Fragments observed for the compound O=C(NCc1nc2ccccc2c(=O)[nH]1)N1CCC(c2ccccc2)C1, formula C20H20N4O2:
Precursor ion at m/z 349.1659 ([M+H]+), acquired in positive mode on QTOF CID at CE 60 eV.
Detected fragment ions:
**30-100%** 129.045 130.029 91.054 132.045
**5-30%** 159.056 102.034 131.086 116.062 202.062
**0-5%** 115.055 77.039 105.034 103.054 146.097 128.062
Ion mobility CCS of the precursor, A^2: 189.7
